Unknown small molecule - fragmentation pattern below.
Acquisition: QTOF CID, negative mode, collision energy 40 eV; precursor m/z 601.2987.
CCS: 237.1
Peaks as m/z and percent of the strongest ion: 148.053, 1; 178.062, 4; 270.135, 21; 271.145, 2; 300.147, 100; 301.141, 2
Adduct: [2M-H]-
Formula: C15H19N5O2
Smiles: CCc1nnc(C)cc1C(=O)NC1CCOC1c1ccn[nH]1
